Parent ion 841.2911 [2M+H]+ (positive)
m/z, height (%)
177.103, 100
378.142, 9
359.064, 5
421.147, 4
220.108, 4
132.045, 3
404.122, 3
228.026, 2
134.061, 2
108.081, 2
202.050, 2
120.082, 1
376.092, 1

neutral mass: 420.1409
formula: C20H19F3N4O3
fragments: 404.122 C20H17F3N3O3+, 220.108 C11H14N3O2+, 132.045 C8H6NO+
smiles: c1ccc(OC(F)(F)F)c2cc(C(=O)NCc3cccc(NC(=O)N(C)C)c3)[nH]c12
instrument: Bruker timsTOF Pro 2
collision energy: 60 eV
ccs: 262.1
